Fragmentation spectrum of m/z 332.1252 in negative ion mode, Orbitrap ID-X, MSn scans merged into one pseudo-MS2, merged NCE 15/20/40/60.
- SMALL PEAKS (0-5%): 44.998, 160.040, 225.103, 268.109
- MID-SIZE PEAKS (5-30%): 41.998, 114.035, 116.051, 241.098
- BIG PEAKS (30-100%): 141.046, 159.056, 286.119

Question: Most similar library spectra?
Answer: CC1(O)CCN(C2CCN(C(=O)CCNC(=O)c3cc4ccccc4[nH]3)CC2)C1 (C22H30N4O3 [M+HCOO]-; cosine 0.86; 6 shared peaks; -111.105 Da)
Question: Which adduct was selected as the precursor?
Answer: [M+HCOO]-
Question: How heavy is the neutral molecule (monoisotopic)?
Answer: 287.1270
Question: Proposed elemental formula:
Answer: C15H17N3O3
Question: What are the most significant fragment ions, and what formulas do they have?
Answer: 286.119 C15H16N3O3-, 159.056 C9H7N2O-, 141.046 C9H5N2-
Question: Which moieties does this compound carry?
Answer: amide; alcohol; benzene ring; indole; piperidine
Question: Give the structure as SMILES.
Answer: NC(=O)C1(O)CCN(C(=O)c2cccc3cc[nH]c23)CC1
